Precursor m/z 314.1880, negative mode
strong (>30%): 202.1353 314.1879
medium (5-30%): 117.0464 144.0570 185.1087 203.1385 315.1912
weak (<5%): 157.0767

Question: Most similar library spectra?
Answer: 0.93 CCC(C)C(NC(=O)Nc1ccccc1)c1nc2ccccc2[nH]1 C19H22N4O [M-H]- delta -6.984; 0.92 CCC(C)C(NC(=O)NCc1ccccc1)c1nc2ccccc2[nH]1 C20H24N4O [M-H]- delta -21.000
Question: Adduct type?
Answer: [M-H]-
Question: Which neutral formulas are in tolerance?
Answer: C15H26FN3O3 (-1.7 ppm), C18H25N3O2 (+1.9 ppm), C8H23F2N9O2 (+3.2 ppm), C8H26FN9OS (-3.9 ppm), C16H24F3N3 (+9.7 ppm); 18 CHNOPSFCl formulas within 10 ppm
Question: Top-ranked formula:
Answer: C18H25N3O2
Question: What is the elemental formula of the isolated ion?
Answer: C18H24N3O2-
Question: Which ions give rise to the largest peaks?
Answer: 202.1353 C12H16N3-; 185.1087 C12H13N2-; 144.0570 C8H6N3-; 117.0464 C7H5N2-
Question: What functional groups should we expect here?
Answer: amide; benzene ring; imidazole
Question: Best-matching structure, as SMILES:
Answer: CCC(C)C(NC(=O)CC1CCCO1)c1nc2ccccc2[nH]1
Question: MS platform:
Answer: Bruker timsTOF Pro 2
Question: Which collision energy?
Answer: stepped 20/40/60 eV
Question: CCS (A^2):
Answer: 181.8
